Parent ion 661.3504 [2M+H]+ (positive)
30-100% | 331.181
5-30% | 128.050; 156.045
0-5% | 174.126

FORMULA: C22H22N2O
FRAGMENTS: 331.181 C22H23N2O+; 156.045 C10H6NO+; 128.050 C9H6N+
SMILES: O=C(c1nccc2ccccc12)N1CCC(Cc2ccccc2)CC1
INSTRUMENT: Bruker timsTOF Pro 2
COLLISION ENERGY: stepped 20/40/60 eV
CCS: 263.6
